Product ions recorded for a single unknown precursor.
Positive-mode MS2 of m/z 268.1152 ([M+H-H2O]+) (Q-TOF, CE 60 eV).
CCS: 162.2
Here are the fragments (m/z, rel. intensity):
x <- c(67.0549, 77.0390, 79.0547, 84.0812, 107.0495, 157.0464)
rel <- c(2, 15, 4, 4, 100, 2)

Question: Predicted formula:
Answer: C14H17F2NO3
Question: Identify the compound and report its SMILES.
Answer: O(c1ccc(CC(=O)NCC2(O)CCC2)cc1)C(F)F
